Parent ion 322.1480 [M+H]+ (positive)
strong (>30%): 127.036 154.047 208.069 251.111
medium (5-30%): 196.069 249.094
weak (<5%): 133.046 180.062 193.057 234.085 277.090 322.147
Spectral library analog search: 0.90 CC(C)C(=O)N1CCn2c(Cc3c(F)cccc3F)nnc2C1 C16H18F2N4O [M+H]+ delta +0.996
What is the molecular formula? C15H17F2N5O
Inferred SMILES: C(c1c(F)cccc1F)c1nnc2n1CCN(C(=O)NCC)C2
Which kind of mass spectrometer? Bruker timsTOF Pro 2
Which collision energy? 40 eV
CCS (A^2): 171.1
